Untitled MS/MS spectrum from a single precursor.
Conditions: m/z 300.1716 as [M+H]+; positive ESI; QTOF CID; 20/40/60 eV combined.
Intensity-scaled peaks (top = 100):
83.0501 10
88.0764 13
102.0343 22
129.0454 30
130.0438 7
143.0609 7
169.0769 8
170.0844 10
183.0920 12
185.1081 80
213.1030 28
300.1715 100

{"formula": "C17H21N3O2", "smiles": "CC1CN(c2ccc(C#N)cc2)CC1C(=O)N1CCOCC1"}
